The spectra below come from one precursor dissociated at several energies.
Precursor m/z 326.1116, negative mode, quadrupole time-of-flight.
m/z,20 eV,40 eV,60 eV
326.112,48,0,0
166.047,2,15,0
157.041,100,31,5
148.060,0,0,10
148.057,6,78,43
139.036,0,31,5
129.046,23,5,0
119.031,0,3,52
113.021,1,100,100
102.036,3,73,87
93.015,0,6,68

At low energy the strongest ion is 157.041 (C9H5N2O-), but at high energy 113.021 (C6H3F2-) outgrows it.
Precursor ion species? [M-H]-. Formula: C18H15F2N3O. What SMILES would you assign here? N#Cc1cccc(CNC(=O)N2CCc3c(F)ccc(F)c3C2)c1. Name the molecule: N-[(3-cyanophenyl)methyl]-5,8-difluoro-1,2,3,4-tetrahydroisoquinoline-2-carboxamide.
